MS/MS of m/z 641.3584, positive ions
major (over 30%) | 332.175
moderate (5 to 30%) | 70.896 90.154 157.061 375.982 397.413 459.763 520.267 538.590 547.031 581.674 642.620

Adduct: [2M+Na]+
Formula: C19H23N3O
Fragments: 157.061 C9H10NaO+
Groups: amide; benzene ring; piperidine; pyrazole
Smiles: Cn1cc(C(=O)N2CCCC3(CCCc4ccccc43)C2)cn1
Instrument: Bruker timsTOF Pro 2
Collision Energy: 40 eV
Ccs: 293.1
